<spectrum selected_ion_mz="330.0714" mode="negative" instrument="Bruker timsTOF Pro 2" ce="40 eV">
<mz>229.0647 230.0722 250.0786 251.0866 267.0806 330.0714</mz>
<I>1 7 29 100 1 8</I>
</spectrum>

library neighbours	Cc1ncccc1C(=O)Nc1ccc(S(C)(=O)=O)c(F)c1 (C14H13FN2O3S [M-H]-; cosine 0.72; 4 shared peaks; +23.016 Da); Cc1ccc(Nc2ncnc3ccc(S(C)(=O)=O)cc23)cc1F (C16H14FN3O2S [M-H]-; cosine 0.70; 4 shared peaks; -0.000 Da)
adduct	[M-H]-
candidate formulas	C16H14FN3O2S (-1.2 ppm), C12H23Cl2NO3S (+3.3 ppm), C11H11F6N3O2 (+9.5 ppm); 74 CHNOPSFCl formulas within 10 ppm
formula	C16H14FN3O2S
rdbe	11
smiles	c1cc2ncnc(Nc3ccc(F)c(C)c3)c2cc1S(C)(=O)=O
